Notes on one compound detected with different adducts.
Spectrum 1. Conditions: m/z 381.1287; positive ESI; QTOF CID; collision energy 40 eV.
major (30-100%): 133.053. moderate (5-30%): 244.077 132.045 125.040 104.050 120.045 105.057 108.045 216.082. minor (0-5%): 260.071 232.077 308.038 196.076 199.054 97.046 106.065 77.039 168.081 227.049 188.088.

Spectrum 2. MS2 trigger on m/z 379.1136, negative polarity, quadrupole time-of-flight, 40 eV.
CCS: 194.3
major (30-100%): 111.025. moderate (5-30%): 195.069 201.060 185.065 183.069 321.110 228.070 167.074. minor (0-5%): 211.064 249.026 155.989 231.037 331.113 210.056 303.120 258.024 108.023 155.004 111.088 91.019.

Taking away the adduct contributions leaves 380.1214 from 381.1287 as [M+H]+, 380.1209 from 379.1136 as [M-H]-.
- Molecular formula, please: C18H21FN2O4S
- Give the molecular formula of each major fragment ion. from the [M+H]+ precursor, 244.077 C14H11FNO2+, 125.040 C7H6FO+, 120.045 C7H6NO+, 105.057 C7H7N+, 104.050 C7H6N+
- Name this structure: 2-(2-fluorophenoxy)-N-{4-[methyl(propan-2-yl)sulfamoyl]phenyl}acetamide
- What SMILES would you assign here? CC(C)N(C)S(=O)(=O)c1ccc(NC(=O)COc2ccccc2F)cc1
